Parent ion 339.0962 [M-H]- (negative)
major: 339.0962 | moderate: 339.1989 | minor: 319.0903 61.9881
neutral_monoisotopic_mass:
340.1035
So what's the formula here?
C16H15F3N2O3
What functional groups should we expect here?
amide, alcohol, benzene ring, pyridine, trifluoromethyl
Can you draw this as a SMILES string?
CC(O)(CNC(=O)c1c[nH]c(=O)c(C(F)(F)F)c1)c1ccccc1
MS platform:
Orbitrap ID-X
Energy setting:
20% (normalized)
